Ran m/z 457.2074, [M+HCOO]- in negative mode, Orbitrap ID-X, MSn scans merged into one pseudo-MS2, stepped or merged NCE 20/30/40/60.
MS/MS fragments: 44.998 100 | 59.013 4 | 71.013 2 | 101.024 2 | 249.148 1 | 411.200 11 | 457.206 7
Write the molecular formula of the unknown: C21H32O8. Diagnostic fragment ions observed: 59.013 = acetate or sugar cross-ring ion. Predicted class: Lipids and lipid-like molecules > Prenol lipids > Terpene lactones. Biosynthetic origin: Terpenoids / Sesquiterpenoids / Germacrane sesquiterpenoids. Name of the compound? sonchuside A. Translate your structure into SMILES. CC1=CCC(OC2OC(CO)C(O)C(O)C2O)C(C)=CC2OC(=O)C(C)C2CC1.
